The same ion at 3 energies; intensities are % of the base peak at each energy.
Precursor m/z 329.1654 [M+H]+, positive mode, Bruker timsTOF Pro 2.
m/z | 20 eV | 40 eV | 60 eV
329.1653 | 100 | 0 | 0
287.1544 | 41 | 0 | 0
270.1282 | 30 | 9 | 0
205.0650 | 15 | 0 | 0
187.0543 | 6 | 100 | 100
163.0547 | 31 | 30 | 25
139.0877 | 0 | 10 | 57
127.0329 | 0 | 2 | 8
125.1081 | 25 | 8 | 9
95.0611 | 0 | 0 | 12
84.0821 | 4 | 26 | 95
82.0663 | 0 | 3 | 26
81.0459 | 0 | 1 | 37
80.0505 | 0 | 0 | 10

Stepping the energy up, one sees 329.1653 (C14H25N4O3S+) lose its lead to 187.0543 (C7H11N2O2S+).
fragments: 287.1544 C12H23N4O2S+, 270.1282 C12H20N3O2S+, 205.0650 C7H13N2O3S+, 187.0543 C7H11N2O2S+, 139.0877 C7H11N2O+, 125.1081 C7H13N2+, 95.0611 C5H7N2+, 84.0821 C5H10N+
formula: C14H24N4O3S
smiles: O=S(=O)(c1cn[nH]c1C(C)(C)C)N1CCCC(NC(C)=O)C1
name: N-{1-[(5-tert-butyl-1H-pyrazol-4-yl)sulfonyl]piperidin-3-yl}acetamide
